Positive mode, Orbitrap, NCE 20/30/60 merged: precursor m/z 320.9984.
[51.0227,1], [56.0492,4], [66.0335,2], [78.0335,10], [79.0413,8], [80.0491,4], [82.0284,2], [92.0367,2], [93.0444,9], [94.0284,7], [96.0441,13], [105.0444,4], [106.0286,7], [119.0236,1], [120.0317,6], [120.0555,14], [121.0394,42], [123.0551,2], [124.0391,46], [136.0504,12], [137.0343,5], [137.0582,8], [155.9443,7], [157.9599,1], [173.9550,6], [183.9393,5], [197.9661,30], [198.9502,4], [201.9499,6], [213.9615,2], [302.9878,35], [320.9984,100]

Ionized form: [M+H]+. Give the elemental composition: C12H9BrN4O2. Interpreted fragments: 302.9878 C12H8BrN4O+, 197.9661 C6H5BrN3+, 136.0504 C6H6N3O+, 121.0394 C6H5N2O+, 120.0555 C6H6N3+. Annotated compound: 5-bromo-N'-(3-pyridinylcarbonyl)nicotinohydrazide. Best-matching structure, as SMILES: O=C(NNC(=O)c1cncc(Br)c1)c1cccnc1.
